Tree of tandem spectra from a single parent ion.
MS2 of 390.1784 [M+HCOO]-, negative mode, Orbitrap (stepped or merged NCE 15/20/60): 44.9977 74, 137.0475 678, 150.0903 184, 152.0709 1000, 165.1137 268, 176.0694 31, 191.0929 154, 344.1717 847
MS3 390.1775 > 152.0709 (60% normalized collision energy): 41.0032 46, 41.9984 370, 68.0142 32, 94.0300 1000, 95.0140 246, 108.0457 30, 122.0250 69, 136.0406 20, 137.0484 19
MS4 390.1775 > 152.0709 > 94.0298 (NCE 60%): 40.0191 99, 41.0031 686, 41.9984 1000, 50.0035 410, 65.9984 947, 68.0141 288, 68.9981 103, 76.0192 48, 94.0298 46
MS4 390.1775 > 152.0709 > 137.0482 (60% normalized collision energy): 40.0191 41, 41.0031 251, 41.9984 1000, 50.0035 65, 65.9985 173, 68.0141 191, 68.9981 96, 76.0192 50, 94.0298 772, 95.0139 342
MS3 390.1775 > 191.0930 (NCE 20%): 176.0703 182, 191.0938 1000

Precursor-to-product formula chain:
C18H24N5O5- -(C10H14N4O3)-> C8H10NO2- -(C3H6O)-> C5H4NO-
C18H24N5O5- -(C10H14N4O3)-> C8H10NO2- -(CH3)-> C7H7NO2-
What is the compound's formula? C17H23N5O3. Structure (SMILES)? c1c(NC(=O)Nc2c(C)nc(N(C)C)nc2C)cc(OC)cc1OC.
